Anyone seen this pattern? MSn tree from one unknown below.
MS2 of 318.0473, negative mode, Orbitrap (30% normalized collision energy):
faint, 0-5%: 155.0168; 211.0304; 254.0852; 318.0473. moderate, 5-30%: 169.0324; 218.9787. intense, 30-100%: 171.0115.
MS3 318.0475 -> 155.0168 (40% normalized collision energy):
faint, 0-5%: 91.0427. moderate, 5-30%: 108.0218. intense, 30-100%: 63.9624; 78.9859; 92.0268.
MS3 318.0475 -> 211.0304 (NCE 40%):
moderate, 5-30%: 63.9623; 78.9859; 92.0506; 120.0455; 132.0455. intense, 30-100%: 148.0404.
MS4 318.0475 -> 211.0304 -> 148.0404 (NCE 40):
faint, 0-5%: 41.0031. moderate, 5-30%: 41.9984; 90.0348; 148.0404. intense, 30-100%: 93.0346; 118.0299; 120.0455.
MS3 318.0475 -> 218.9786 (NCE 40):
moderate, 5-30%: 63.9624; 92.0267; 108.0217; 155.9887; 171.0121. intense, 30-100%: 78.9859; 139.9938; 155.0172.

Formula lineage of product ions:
C12H16NO5S2- -(C5H9NO3S)-> C7H7O2S-
C12H16NO5S2- -(C3H7O2S)-> C9H9NO3S-
C12H16NO5S2- -(C5H9NO)-> C7H7O4S2-
Question: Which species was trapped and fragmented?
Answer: [M-H]-
Question: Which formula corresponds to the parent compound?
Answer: C12H17NO5S2
Question: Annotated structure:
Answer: CS(=O)(=O)c1ccc(S(=O)(=O)NC2(CO)CCC2)cc1
